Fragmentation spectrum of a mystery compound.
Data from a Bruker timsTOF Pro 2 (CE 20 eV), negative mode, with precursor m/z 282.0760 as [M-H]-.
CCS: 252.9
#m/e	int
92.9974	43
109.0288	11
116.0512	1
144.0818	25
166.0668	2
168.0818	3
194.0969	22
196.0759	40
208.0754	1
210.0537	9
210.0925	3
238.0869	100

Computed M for [M-H]-: 282.0760 + 1.0073 = 283.0833
We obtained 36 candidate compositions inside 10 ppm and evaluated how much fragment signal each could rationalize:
C10H14N5O3P -0.5 ppm, 92%
C9H10FN7O3 +1.3 ppm, 92%
C16H13NO4 -4.2 ppm, 100%
C7H15FN5O4P -4.6 ppm, 96%
Formula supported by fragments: C16H13NO4, -4.2 ppm, RDBE 11.
So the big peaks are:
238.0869 C15H12NO2-, loss of carbon dioxide (CO2)
196.0759 C13H10NO-, loss of C3H2O3
194.0969 C14H12N-, loss of C2O4
144.0818 C10H10N-, loss of C6H2O4
92.9974 C5HO2-, loss of C11H11NO2
Substructure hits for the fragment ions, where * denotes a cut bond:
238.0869 *c1ccc(C(=O)N2CC3(CC3)c3ccccc32)o1
144.0818 *N1CC2(CC2)c2ccccc21
The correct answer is 5-({1',2'-dihydrospiro[cyclopropane-1,3'-indol]-1'-yl}carbonyl)furan-2-carboxylic acid, C16H13NO4, SMILES O=C(O)c1ccc(C(=O)N2CC3(CC3)c3ccccc32)o1.
